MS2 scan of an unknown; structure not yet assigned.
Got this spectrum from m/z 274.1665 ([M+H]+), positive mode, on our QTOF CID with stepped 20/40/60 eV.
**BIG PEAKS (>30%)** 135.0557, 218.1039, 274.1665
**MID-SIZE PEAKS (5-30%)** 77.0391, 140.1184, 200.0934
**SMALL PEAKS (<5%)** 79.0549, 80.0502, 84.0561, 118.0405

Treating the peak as [M+H]+ leaves a neutral of 274.1665 - 1.0073 = 273.1592 Da.
The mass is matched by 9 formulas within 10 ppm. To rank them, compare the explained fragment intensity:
C14H19N5O +1.0 ppm, 100%
C6H21ClFN9 -0.1 ppm, 71%
C12H24N3O2P -5.1 ppm, 46%
C13H23NO5 +5.9 ppm, 35%
Under C14H19N5O, m/z 140.1184 reads as C7H14N3+; under C6H21ClFN9 it has no valid formula.
Chosen: C14H19N5O. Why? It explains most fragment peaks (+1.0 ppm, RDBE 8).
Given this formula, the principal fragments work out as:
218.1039 C10H12N5O+, loss of butene (C4H8)
200.0934 C10H10N5+, loss of C4H10O
140.1184 C7H14N3+, loss of C7H6N2O
135.0557 C7H7N2O+, loss of C7H13N3
84.0561 C3H6N3+, loss of C11H14N2O
Substructure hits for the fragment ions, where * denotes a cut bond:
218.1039 *n1nccc1NC(=O)c1cc(C2CC2)[nH]n1
140.1184 *Nc1ccnn1CC(C)C
135.0557 *C(=O)c1cc(C2CC2)[nH]n1
84.0561 *Nc1ccnn1*
We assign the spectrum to 5-cyclopropyl-N-[1-(2-methylpropyl)-1H-pyrazol-5-yl]-1H-pyrazole-3-carboxamide, formula C14H19N5O, SMILES CC(C)Cn1nccc1NC(=O)c1cc(C2CC2)[nH]n1.
